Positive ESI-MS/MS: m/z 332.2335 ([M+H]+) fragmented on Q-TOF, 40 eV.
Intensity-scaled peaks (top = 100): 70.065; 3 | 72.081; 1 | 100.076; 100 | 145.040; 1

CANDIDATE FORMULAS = C19H29N3O2 (+0.7 ppm), C16H30FN3O3 (-2.7 ppm), C14H29F4N3O (+4.7 ppm), C18H34ClNO2 (-4.8 ppm); 12 CHNOPSFCl formulas within 10 ppm
FORMULA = C19H29N3O2
FRAGMENTS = 100.076 C5H10NO+, 70.065 C4H8N+
DIAGNOSTIC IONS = 100.076 = methylene-morpholinium
GROUPS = amide, tertiary amine, benzene ring, piperazine, morpholine
SMILES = O=C(CN1CCOCC1)N1CCN(CCCc2ccccc2)CC1
